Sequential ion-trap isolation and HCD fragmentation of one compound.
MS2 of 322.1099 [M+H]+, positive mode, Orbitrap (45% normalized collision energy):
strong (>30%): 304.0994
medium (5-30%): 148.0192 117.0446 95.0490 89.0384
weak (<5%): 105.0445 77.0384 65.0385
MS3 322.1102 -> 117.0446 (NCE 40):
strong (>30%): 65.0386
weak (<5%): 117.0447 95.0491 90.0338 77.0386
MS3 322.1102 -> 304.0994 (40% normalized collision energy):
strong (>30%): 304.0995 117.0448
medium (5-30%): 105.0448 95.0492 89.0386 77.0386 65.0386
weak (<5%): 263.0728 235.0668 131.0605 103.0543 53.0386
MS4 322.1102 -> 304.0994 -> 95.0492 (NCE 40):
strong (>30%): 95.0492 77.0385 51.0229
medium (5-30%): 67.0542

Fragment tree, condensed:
C17H13FN5O+ -(C10H8FN3O)-> C7H5N2+
C17H13FN5O+ -(H2O)-> C17H11FN5+
Question: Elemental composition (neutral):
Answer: C17H12FN5O
Question: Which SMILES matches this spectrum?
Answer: Cc1nc(NC(=O)c2ccc(C#N)cc2F)nn1-c1ccccc1
